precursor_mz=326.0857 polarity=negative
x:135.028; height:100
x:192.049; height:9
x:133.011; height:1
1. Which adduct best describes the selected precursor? [M-H]-
2. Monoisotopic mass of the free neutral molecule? 327.0929
3. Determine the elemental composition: C18H17NO3S
4. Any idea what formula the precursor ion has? C18H16NO3S-
5. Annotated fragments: 192.049 C10H10NOS-, 135.028 C8H7S-
6. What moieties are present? carboxylic acid, amide, thioether, benzene ring
7. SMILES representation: CN(Cc1ccc(C(=O)O)cc1)C(=O)C1CSc2ccccc21
8. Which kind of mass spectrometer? Bruker timsTOF Pro 2
9. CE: 40 eV
10. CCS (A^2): 189.7
